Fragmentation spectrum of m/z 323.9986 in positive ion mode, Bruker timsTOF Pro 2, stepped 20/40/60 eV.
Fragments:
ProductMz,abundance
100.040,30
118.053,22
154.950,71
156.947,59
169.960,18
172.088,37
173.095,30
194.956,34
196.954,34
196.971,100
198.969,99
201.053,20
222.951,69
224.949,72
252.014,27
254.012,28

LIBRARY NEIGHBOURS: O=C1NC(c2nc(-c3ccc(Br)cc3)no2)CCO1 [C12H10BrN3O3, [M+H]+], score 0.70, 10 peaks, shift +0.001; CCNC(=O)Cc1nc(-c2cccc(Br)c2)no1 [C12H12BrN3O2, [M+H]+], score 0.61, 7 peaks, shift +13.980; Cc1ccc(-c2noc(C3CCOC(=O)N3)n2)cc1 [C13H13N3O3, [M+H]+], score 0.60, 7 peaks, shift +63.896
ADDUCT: [M+H]+
NEUTRAL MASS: 322.9906
FORMULA: C12H10BrN3O3
SMILES: CC1OC(=O)NC1c1nc(-c2ccc(Br)cc2)no1
NAME: 4-[3-(4-bromophenyl)-1,2,4-oxadiazol-5-yl]-5-methyl-1,3-oxazolidin-2-one
